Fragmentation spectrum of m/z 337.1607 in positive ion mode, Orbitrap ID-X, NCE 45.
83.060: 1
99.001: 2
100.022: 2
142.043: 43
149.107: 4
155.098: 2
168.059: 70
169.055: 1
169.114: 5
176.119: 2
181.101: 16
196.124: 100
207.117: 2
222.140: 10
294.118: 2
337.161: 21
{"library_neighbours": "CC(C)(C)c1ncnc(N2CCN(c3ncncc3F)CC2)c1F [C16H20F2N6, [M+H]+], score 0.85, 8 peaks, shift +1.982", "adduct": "[M+H]+", "neutral_mass": "336.1532", "formula": "C15H21FN6S", "precursor_ion": "C15H22FN6S+", "smiles": "Cc1nnc(N2CCN(c3ncnc(C(C)(C)C)c3F)CC2)s1"}
